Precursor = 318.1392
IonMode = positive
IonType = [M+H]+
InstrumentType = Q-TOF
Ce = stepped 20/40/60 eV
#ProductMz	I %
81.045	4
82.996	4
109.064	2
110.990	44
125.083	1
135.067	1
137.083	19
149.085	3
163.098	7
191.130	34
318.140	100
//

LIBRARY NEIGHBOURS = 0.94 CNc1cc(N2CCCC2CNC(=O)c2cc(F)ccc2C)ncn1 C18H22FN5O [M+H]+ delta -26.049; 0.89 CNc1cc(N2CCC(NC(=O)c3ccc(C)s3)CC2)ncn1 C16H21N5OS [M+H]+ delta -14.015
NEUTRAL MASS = 317.1310
FORMULA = C15H19N5OS
FRAGMENTS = 191.130 C10H15N4+; 163.098 C8H11N4+; 137.083 C6H9N4+; 110.990 C5H3OS+; 82.996 C4H3S+; 81.045 C4H5N2+
RDBE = 9
SMILES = c1c(NC)ncnc1N1CCCC1CNC(=O)c1ccsc1
